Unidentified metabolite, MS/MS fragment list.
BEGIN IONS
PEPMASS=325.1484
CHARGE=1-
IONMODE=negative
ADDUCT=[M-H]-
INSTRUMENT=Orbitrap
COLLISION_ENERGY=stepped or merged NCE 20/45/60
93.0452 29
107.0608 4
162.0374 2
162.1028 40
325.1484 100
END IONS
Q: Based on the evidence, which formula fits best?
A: C18H22N4S
Q: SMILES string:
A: Cc1ccc(NC(=S)N2CCN(c3ccccn3)CC2)c(C)c1
Q: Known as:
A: N-(2,4-dimethylphenyl)-4-pyridin-2-ylpiperazine-1-carbothioamide
